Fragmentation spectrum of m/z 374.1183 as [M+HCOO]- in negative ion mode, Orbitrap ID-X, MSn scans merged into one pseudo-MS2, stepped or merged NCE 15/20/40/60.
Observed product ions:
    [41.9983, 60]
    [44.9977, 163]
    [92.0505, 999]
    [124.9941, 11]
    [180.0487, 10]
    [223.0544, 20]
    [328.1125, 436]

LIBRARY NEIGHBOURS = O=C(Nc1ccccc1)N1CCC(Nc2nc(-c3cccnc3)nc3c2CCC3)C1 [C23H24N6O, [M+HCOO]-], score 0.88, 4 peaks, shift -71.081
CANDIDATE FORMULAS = C17H19N3O2S (+0.9 ppm), C12H22F3N3S2 (-1.9 ppm), C15H21FNO4P (+2.7 ppm), C12H19F4N3OS (+4.9 ppm); 26 CHNOPSFCl formulas within 5 ppm
FORMULA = C17H19N3O2S
FRAGMENTS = 328.1125 C17H18N3O2S-, 92.0505 C6H6N-, 41.9983 CNO-
DIAGNOSTIC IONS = 41.9983 = cyanate
SMILES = O=C(NCCc1ccncc1)c1ccc(OC2CCSC2)nc1
